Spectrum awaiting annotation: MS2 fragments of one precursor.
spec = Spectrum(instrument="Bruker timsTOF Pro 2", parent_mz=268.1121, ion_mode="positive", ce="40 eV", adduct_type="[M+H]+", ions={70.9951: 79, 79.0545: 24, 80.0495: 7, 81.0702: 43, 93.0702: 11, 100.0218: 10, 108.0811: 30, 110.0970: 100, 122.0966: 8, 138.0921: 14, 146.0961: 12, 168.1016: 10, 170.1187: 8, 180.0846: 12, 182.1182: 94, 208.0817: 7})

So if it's [M+H]+, the molecule itself is 268.1121 - 1.0073 = 267.1048 Da.
Neutral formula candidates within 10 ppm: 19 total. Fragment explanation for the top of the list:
C9H18FN3O3S -1.7 ppm, 97%
C12H17N3O2S +2.5 ppm, 99%
C10H22NO3PS -3.7 ppm, 93%
C12H17N3O2S is favoured by the fragmentation data (+2.5 ppm; RDBE 6).
Candidate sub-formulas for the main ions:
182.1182 C10H16NO2+, loss of C2H2N2S
110.0970 C7H12N+, loss of C5H6N2O2S
108.0811 C7H10N+, loss of C5H8N2O2S
81.0702 C6H9+, loss of C6H9N3O2S
79.0545 C6H7+, loss of C6H11N3O2S
Interpreted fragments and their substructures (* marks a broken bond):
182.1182 *CN1CC2CCCC2(C(=O)OC)C1
110.0970 *N1CC2CCCC2(*)C1
108.0811 *N1CC2CCCC2(*)C1
Identified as methyl 2-[(1,2,3-thiadiazol-4-yl)methyl]-octahydrocyclopenta[c]pyrrole-3a-carboxylate (C12H17N3O2S); SMILES: COC(=O)C12CCCC1CN(Cc1csnn1)C2
